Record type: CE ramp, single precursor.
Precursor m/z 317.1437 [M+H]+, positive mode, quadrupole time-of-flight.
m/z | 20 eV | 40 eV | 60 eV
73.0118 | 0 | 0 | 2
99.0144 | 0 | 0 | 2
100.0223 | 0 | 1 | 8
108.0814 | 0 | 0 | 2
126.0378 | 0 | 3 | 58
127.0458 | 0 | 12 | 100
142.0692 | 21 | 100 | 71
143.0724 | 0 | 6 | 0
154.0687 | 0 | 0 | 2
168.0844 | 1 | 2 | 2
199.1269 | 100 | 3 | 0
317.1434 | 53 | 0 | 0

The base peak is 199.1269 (C10H19N2S+) when the collision energy is low and 127.0458 (C6H9NS+) when it is high.
Annotated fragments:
199.1269 C10H19N2S+, 142.0692 C7H12NS+, 127.0458 C6H9NS+, 126.0378 C6H8NS+
Proposed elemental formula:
C16H20N4OS
Compound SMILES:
Cc1nc(C(C)C)sc1C(C)N(C)C(=O)c1cc(C#N)c[nH]1
Proper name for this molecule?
4-cyano-N-methyl-N-{1-[4-methyl-2-(propan-2-yl)-1,3-thiazol-5-yl]ethyl}-1H-pyrrole-2-carboxamide
